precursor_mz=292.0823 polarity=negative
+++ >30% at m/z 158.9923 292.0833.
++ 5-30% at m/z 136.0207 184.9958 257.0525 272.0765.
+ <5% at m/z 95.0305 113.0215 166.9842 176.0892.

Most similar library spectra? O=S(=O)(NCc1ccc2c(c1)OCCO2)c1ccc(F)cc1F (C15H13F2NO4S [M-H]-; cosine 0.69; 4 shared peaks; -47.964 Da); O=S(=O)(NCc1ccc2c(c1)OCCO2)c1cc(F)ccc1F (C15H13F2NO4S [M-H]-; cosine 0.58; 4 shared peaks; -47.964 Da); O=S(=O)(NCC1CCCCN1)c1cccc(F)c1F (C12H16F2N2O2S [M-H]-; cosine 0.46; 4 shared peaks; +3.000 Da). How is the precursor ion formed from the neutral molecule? [M-H]-. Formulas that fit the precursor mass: C12H17F2NO3S (-0.5 ppm), C10H11F4N5O (-1.4 ppm), C9H19Cl2F2N3O (+7.7 ppm), C8H17F2NO8 (-9.0 ppm); 37 CHNOPSFCl formulas within 10 ppm. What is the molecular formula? C12H17F2NO3S. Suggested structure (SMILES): COC(CNS(=O)(=O)c1cccc(F)c1F)C(C)C. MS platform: Bruker timsTOF Pro 2. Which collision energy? 20 eV. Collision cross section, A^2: 162.5.
